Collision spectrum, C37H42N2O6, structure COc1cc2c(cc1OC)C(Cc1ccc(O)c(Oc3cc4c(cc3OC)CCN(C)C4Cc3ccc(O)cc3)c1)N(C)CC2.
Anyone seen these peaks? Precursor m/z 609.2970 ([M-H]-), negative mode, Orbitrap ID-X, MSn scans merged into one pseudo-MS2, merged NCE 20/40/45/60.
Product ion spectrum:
LARGE [30-100%]:
250.0873 [C16H12NO2-], 282.1135 [C17H16NO3-]
MEDIUM [5-30%]:
106.0419 [C7H6O-], 223.0764 [C15H11O2-], 609.2959 [C37H41N2O6-], 297.1368 [C18H19NO3-], 161.0482 [C9H7NO2-], 235.0638
SMALL [0-5%]:
222.0925 [C15H12NO-], 197.0608 [C13H9O2-], 248.0715 [C16H10NO2-], 122.0374 [C7H6O2-], 123.0452 [C7H7O2-], 121.0293 [C7H5O2-], 249.0796 [C16H11NO2-], 116.0507 [C8H6N-], 207.0688, 220.0767 [C15H10NO-], 267.0900 [C16H13NO3-]
